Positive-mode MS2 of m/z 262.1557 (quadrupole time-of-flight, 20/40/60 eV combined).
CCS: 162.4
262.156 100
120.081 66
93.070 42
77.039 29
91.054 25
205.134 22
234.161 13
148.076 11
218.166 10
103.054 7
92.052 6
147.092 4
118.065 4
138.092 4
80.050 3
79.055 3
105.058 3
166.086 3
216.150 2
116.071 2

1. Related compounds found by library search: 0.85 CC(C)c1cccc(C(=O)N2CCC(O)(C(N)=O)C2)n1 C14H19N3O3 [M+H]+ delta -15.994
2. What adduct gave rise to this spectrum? [M+H]+
3. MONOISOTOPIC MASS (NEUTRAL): 261.1477
4. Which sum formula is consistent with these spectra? C14H19N3O2
5. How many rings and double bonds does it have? 7
6. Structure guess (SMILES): CC1CN(C(=O)c2cccc(C(C)C)n2)CC(=O)N1
